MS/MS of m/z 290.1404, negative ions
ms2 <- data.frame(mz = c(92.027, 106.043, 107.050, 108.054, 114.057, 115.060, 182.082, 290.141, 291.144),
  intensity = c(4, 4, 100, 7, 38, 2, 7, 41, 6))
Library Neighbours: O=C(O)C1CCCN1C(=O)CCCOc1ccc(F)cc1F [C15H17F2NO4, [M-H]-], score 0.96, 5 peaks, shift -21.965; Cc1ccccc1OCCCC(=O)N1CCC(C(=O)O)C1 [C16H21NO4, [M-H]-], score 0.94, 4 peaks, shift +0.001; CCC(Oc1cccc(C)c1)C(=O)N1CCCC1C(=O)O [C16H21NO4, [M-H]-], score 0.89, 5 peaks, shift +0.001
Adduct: [M-H]-
Neutral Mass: 291.1471
Candidate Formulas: C16H21NO4 (+2.1 ppm), C14H23F2NOS (+2.9 ppm), C11H22ClN5O2 (+5.1 ppm), C9H18FN7O3 (+7.4 ppm), C13H25NO4S (-9.5 ppm); 17 CHNOPSFCl formulas within 10 ppm
Formula: C16H21NO4
Name: 1-[4-(3-methylphenoxy)butanoyl]pyrrolidine-3-carboxylic acid
Smiles: Cc1cccc(OCCCC(=O)N2CCC(C(=O)O)C2)c1
Instrument: Bruker timsTOF Pro 2
Collision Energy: 20/40/60 eV combined
Ccs: 171.1
